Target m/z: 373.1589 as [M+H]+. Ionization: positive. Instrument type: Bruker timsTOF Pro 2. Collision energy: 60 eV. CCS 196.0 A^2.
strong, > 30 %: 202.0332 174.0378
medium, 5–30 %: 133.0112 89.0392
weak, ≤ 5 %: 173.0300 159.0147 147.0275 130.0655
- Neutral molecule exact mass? 372.1508
- Best-matching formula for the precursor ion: C20H25N2O3S+
- Fragment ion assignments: 202.0332 C11H8NOS+, 174.0378 C10H8NS+, 173.0300 C10H7NS+, 159.0147 C9H5NS+, 89.0392 C7H5+
- Composition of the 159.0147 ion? C9H5NS+
- Proposed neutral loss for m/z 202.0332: C9H17NO2
- So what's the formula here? C20H24N2O3S
- rdbe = 10
- Which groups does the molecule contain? amide, benzene ring, morpholine, thiazole
- Best-matching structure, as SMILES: Cc1nc(-c2ccc(C(=O)N3CC(C)OC4(CCOCC4)C3)cc2)cs1
